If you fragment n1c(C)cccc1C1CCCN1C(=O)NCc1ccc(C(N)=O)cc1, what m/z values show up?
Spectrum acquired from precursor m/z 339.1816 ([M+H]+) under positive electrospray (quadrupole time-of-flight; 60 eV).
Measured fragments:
#mz,rel_int
70.066,8.0
77.039,3.0
78.034,3.8
79.055,2.1
92.050,4.1
93.058,2.5
94.066,100.0
106.066,21.0
107.073,18.5
117.058,6.1
120.081,6.1
130.066,15.6
131.073,91.9
132.081,65.9
134.097,61.5
144.081,20.0
146.097,38.6
161.108,2.1
163.123,6.2
189.103,9.2
CCS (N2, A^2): 177.9
